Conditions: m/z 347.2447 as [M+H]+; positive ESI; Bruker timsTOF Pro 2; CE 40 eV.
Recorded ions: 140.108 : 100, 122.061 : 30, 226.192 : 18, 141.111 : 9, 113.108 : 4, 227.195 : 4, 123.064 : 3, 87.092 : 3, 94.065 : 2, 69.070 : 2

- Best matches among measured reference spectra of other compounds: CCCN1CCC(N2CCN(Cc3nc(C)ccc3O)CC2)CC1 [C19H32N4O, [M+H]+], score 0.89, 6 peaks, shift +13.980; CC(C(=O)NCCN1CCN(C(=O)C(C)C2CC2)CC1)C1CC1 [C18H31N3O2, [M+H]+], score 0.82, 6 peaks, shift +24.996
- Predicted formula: C19H30N4O2
- What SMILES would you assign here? Cc1cc(C)c(C(=O)N2CCN(CCNC(=O)C3CCCC3)CC2)[nH]1
- What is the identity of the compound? N-{2-[4-(3,5-dimethyl-1H-pyrrole-2-carbonyl)piperazin-1-yl]ethyl}cyclopentanecarboxamide
